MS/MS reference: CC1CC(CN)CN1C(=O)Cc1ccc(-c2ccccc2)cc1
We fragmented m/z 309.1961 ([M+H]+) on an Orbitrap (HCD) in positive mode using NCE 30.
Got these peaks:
M/Z          INTENSITY
81.070       4
98.096       45
115.123      100
167.086      37
196.112      2
292.170      5
309.196      15
